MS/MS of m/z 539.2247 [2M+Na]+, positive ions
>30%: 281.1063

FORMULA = C15H15FN2O
PRECURSOR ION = C30H30F2N4NaO2+
INSTRUMENT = Bruker timsTOF Pro 2
COLLISION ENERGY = 20 eV
CCS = 224.8
